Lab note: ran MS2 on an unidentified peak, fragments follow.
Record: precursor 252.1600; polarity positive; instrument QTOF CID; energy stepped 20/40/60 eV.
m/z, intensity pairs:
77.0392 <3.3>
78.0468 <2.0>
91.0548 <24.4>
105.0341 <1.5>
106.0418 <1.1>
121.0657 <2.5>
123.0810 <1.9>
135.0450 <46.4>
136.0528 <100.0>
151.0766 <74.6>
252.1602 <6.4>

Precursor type [M+H]+; M(neutral) = 252.1600 - 1.0073 = 251.1527 Da.
10 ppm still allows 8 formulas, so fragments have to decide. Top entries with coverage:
C7H21N7OS -0.4 ppm, 29%
C14H21NO3 +2.3 ppm, 100%
C7H18FN7O2 +8.5 ppm, 89%
The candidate C14H21NO3 wins on explained fragment intensity; error +2.3 ppm, RDBE 5.
Annotated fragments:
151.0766 C9H11O2+, loss of C5H11NO
136.0528 C8H8O2+, loss of C6H14NO
135.0450 C8H7O2+, loss of C6H15NO
91.0548 C7H7+, loss of C7H15NO3; benzyl/tropylium
77.0392 C6H5+, loss of C8H17NO3; phenyl
Cleavage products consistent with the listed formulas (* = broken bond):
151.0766 *Cc1cccc(OC)c1OC
136.0528 *c1cccc(OC)c1OC
135.0450 *c1cccc(OC)c1OC
Compound: N-[(2,3-dimethoxyphenyl)methyl]oxan-3-amine. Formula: C14H21NO3. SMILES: COc1cccc(CNC2CCCOC2)c1OC.
